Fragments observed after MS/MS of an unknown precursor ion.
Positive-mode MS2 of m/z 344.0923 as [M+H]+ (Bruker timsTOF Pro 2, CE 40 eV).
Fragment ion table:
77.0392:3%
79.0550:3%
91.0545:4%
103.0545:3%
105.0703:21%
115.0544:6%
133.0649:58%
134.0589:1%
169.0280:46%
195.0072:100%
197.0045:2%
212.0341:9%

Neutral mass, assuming [M+H]+: 344.0923 - 1.0073 = 343.0850 Da.
Got 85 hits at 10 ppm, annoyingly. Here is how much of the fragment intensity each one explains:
C14H13N7O2S -0.4 ppm, 100%
C18H14FNO5 -1.7 ppm, 100%
C16H14ClN5O2 +4.1 ppm, 100%
Both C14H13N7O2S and C16H14ClN5O2 rationalize the MS/MS pattern to the same extent, and the correct formula is C16H14ClN5O2 (+4.1 ppm, RDBE 12).
Fragment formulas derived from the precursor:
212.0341 C7H7ClN5O+, loss of C9H8O
195.0072 C7H4ClN4O+, loss of C9H11NO
169.0280 C6H6ClN4+, loss of C10H9NO2
133.0649 C9H9O+, loss of C7H6ClN5O
115.0544 C9H7+, loss of C7H8ClN5O2
105.0703 C8H9+, loss of C8H6ClN5O2
103.0545 C8H7+, loss of C8H8ClN5O2
91.0545 C7H7+, loss of C9H8ClN5O2; benzyl/tropylium
79.0550 C6H7+, loss of C10H8ClN5O2
Hit: 1-{6-chloro-[1,2,4]triazolo[1,5-a]pyridin-2-yl}-3-[(1S,2R)-2-hydroxy-2,3-dihydro-1H-inden-1-yl]urea, C16H14ClN5O2, O=C(Nc1nc2ccc(Cl)cn2n1)NC1c2ccccc2CC1O
